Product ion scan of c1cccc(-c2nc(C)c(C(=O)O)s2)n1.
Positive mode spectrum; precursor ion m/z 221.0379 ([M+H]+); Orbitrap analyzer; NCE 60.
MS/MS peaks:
mz  Rel. Int. (%)  Annotation
44.979  100
55.018  5
70.995  43
73.011  55
78.034  9  C5H4N+
83.013  13
96.044  46
105.045  71
110.060  27
131.060  7
132.068  12
133.076  7
136.022  25
175.033  5  C9H7N2S+
177.048  30  C9H9N2S+
221.038  5  C10H9N2O2S+
